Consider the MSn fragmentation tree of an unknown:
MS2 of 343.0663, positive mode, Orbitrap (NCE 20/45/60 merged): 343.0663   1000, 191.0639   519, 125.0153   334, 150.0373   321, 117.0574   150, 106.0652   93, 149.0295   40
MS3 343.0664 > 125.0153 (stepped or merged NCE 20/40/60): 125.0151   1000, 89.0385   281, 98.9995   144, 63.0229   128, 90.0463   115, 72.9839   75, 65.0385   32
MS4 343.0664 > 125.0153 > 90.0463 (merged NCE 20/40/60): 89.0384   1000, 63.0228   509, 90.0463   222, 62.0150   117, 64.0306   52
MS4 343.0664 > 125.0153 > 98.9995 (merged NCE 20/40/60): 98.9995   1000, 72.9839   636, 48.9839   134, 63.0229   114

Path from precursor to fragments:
C18H16ClN2OS+ -(C11H10N2OS)-> C7H6Cl+ -(Cl)-> C7H6+
C18H16ClN2OS+ -(C11H10N2OS)-> C7H6Cl+ -(C2H2)-> C5H4Cl+
1. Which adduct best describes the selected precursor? [M+H]+
2. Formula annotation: C18H15ClN2OS
3. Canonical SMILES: Cc1nc(-c2cccc(NC(=O)Cc3ccc(Cl)cc3)c2)cs1
